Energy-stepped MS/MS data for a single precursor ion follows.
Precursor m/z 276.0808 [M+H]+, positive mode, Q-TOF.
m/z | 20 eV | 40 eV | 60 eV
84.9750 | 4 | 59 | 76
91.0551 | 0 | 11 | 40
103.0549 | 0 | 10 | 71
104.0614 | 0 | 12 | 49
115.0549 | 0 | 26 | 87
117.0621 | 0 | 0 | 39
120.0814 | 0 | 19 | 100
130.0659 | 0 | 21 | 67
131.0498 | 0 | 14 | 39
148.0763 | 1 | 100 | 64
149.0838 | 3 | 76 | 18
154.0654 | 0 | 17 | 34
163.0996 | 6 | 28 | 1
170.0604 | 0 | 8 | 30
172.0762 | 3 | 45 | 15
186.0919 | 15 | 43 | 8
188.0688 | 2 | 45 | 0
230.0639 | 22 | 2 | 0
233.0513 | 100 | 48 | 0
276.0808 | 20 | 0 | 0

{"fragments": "172.0762 C11H10NO+, 170.0604 C11H8NO+, 163.0996 C10H13NO+, 149.0838 C9H11NO+, 148.0763 C9H10NO+, 131.0498 C9H7O+, 130.0659 C9H8N+, 120.0814 C8H10N+", "formula": "C13H13N3O2S", "smiles": "COc1ccc2c(c1NC(=O)c1csnn1)CCC2"}
